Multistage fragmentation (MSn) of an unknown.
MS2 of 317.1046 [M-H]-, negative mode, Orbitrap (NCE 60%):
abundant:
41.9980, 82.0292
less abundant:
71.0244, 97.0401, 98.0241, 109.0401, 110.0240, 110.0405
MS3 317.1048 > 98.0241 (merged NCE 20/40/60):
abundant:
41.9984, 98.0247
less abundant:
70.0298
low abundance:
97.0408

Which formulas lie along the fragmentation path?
C15H14FN4O3- -(C11H10FN3O)-> C4H4NO2-
Q: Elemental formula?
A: C15H15FN4O3
Q: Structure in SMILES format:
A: Cc1noc(CNC(=O)C2CC(=O)N(c3ccc(F)cc3)C2)n1
